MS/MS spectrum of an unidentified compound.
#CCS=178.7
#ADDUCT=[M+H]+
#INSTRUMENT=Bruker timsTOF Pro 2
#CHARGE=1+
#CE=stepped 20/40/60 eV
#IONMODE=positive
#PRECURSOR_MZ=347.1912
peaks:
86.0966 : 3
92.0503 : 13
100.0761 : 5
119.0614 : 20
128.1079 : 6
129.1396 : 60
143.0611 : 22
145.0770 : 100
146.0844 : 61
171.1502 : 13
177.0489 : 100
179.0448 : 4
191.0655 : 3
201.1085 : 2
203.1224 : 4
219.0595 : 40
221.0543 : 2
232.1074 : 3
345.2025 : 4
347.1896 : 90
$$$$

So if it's [M+H]+, the molecule itself is 347.1912 - 1.0073 = 346.1839 Da.
The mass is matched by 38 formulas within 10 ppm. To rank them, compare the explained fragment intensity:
C18H26N4OS +3.4 ppm, 97%
C20H27ClN2O +7.9 ppm, 97%
C18H23FN4O2 +9.9 ppm, 97%
C19H27N2O2P +8.4 ppm, 96%
C11H23FN10S +7.9 ppm, 92%
Although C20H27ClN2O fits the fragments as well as C18H26N4OS does, the formula is C18H26N4OS (+3.4 ppm, RDBE 8).
Assign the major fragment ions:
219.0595 C11H11N2OS+, loss of C7H16N2
177.0489 C9H9N2S+, loss of C9H18N2O
146.0844 C9H10N2+, loss of C9H17N2OS
145.0770 C9H9N2+, loss of C9H18N2OS
143.0611 C9H7N2+, loss of C9H20N2OS
129.1396 C7H17N2+, loss of C11H10N2OS
119.0614 C7H7N2+, loss of C11H20N2OS
Suggested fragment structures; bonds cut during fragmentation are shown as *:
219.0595 *C(=O)CSC(C)c1nc2ccccc2[nH]1
177.0489 *SC(C)c1nc2ccccc2[nH]1
146.0844 *C(C)c1nc2ccccc2[nH]1
145.0770 *C(C)c1nc2ccccc2[nH]1
Answer: C18H26N4OS, CCN1CCCN(C(=O)CSC(C)c2nc3ccccc3[nH]2)CC1
